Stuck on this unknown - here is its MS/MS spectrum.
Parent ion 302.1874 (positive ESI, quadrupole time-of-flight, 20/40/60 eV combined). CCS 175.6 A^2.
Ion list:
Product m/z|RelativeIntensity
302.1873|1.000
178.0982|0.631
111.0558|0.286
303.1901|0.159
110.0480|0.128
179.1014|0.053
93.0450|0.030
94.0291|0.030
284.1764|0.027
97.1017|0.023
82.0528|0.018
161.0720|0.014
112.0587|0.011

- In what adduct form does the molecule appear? [M+H]+
- Anyone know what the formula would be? C17H23N3O2
- Structure, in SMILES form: N#CCCCOc1cccnc1NC(=O)CC1CCCCC1
